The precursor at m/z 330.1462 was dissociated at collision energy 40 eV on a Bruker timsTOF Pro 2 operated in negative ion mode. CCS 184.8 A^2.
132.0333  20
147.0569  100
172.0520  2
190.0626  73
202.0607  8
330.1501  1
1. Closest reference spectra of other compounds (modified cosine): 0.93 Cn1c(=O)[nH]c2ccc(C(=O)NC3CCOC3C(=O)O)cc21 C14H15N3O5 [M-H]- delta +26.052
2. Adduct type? [M-H]-
3. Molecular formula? C17H21N3O4
4. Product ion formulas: 202.0607 C10H8N3O2-; 190.0626 C9H8N3O2-; 147.0569 C8H7N2O-; 132.0333 C7H4N2O-
5. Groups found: carboxylic acid, amide, benzene ring, imidazole
6. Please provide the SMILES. Cn1c(=O)[nH]c2ccc(C(=O)NCC3(C(=O)O)CCCCC3)cc21
